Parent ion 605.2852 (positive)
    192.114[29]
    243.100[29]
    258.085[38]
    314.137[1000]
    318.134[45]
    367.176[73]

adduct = [2M+Na]+
neutral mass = 291.1471
formula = C16H21NO4
precursor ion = C32H42N2NaO8+
smiles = C1(c2ccc(C)cc2)OCCCC1C(=O)N(C)CC(=O)O
instrument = Bruker timsTOF Pro 2
collision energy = stepped 20/40/60 eV
ccs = 231.1
